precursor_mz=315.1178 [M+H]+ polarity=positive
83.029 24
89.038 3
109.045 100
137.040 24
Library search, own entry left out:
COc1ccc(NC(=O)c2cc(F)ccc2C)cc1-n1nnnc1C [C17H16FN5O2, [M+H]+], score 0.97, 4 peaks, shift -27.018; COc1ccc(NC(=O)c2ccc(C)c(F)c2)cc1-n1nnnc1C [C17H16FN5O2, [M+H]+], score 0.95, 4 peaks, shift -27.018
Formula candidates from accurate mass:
C14H19FN2O3S (+1.5 ppm), C11H24Cl2N4S (+2.1 ppm), C13H18N2O7 (-2.8 ppm), C14H14N6O3 (-7.1 ppm), C22H18S (-7.6 ppm); 50 CHNOPSFCl formulas within 10 ppm
Write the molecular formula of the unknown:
C14H19FN2O3S
What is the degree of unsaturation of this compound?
6
Give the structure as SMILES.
Cc1cc(C(=O)N2CCN(S(C)(=O)=O)C(C)C2)ccc1F
Instrument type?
Bruker timsTOF Pro 2
Energy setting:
60 eV
CCS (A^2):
166.1
